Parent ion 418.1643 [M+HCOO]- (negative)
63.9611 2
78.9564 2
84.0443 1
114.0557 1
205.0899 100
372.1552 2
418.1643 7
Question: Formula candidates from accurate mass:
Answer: C9H21F6N7O2 (0.0 ppm), C16H27N3O5S (-2.8 ppm), C12H23N9O3S (+4.4 ppm), C17H23N7OS (-6.4 ppm); 71 CHNOPSFCl formulas within 10 ppm
Question: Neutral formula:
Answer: C16H27N3O5S
Question: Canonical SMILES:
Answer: Cc1noc(C2CC(O)CN2S(=O)(=O)CC(C)COC2CCCC2)n1
Question: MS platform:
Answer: Bruker timsTOF Pro 2
Question: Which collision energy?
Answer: stepped 20/40/60 eV
Question: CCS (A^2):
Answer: 199.4
